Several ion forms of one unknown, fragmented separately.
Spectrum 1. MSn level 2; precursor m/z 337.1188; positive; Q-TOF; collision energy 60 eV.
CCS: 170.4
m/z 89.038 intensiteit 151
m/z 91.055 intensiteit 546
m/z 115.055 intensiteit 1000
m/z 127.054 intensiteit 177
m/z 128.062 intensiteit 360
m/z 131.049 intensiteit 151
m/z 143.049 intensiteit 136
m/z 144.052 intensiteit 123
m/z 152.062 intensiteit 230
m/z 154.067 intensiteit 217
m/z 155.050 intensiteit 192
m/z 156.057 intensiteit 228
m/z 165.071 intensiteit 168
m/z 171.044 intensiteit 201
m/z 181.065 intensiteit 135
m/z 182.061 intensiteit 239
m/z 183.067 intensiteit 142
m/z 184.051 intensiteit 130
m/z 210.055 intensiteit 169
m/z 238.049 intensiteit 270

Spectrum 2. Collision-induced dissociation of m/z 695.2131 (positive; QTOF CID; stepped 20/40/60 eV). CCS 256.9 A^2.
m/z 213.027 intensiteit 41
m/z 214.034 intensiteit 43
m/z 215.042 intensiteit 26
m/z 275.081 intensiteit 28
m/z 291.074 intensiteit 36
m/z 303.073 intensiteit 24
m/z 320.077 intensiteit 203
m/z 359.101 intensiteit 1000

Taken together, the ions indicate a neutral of 336.1115 from 337.1188 as [M+H]+, 336.1119 from 695.2131 as [2M+Na]+.
1. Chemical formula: C19H16N2O4
2. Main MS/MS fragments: from the [M+H]+ precursor, 238.049 C14H8NO3+; 182.061 C12H8NO+; 128.062 C10H8+; 115.055 C9H7+; 91.055 C7H7+
3. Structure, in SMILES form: c1(CN(C)C(=O)c2ncoc2-c2ccco2)ccccc1OCC#C
4. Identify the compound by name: 5-(furan-2-yl)-N-methyl-N-{[2-(prop-2-yn-1-yloxy)phenyl]methyl}-1,3-oxazole-4-carboxamide
